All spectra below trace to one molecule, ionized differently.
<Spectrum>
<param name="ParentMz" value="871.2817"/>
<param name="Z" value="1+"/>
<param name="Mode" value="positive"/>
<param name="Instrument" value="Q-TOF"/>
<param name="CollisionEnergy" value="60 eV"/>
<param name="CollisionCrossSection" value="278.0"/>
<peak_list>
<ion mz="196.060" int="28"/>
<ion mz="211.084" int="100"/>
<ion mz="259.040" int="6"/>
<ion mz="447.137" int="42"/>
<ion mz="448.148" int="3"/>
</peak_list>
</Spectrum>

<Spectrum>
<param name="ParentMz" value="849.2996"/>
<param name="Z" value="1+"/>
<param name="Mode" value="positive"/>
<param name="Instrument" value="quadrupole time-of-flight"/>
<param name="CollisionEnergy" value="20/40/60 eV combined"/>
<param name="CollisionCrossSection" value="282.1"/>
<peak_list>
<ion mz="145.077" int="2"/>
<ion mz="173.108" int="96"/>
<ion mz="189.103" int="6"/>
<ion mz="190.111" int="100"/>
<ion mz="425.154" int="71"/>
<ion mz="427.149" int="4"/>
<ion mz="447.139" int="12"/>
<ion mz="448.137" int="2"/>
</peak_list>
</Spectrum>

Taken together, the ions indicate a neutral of 424.1462 from 871.2817 as [2M+Na]+, 424.1462 from 849.2996 as [2M+H]+.
Formula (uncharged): C23H24N2O4S. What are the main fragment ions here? from the [2M+H]+ precursor, 190.111 C11H14N2O+; 189.103 C11H13N2O+; 173.108 C11H13N2+. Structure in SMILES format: CCOc1ccc(S(=O)(=O)N2CCCc3cccc(NC(C)=O)c32)c2ccccc12.
